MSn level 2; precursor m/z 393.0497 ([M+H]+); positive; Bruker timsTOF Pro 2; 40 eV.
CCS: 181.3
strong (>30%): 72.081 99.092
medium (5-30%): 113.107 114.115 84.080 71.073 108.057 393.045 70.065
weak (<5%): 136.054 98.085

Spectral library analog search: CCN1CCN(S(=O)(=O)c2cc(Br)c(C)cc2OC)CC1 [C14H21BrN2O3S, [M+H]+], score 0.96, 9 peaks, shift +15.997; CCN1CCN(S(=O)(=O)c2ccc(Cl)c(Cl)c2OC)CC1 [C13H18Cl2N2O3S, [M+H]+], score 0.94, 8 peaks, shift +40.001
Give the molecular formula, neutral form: C14H21BrN2O4S
Determine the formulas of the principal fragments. 113.107 C6H13N2+, 99.092 C5H11N2+, 72.081 C4H10N+
Molecule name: 1-(4-bromo-2,5-dimethoxybenzenesulfonyl)-4-ethylpiperazine
Molecular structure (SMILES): CCN1CCN(S(=O)(=O)c2cc(OC)c(Br)cc2OC)CC1
